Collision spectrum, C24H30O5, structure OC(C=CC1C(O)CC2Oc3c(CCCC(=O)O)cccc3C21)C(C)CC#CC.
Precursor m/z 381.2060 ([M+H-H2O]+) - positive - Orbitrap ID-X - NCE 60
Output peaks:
#|Peak m/z|INTENSITY|annotation
1|79.0542|62|C6H7+
2|91.0541|73|C7H7+
3|93.0698|100|C7H9+
4|105.0698|81|C8H9+
5|121.1011|77|C9H13+
6|129.0698|49|C10H9+
7|171.0809|80|C12H11O+
8|199.0756|48|C13H11O2+
